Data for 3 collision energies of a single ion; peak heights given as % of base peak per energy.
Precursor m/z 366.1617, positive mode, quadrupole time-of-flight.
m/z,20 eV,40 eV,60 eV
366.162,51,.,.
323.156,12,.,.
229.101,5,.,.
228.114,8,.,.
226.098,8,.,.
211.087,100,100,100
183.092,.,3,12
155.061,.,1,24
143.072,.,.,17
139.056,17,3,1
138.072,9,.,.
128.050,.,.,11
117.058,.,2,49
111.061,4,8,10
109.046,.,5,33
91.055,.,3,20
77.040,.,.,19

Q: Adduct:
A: [M+H]+
Q: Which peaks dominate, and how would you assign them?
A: 139.056 C8H8FO+; 111.061 C7H8F+; 109.046 C7H6F+
Q: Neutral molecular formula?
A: C21H20FN3O2
Q: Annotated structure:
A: c1(CNC(=O)c2nn(-c3ccccc3)c3c2CCC3)ccc(CO)c(F)c1
